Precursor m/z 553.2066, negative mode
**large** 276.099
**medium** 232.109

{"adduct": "[2M-H]-", "neutral_mass": "277.1063", "formula": "C13H15N3O4", "precursor_ion": "C26H29N6O8-", "fragments": "276.099 C13H14N3O4-, 232.109 C12H14N3O2-", "smiles": "CCc1cc(C(=O)NCc2cc(C)c(C(=O)O)o2)n[nH]1", "instrument": "Bruker timsTOF Pro 2", "collision_energy": "20 eV", "ccs": "233.6"}
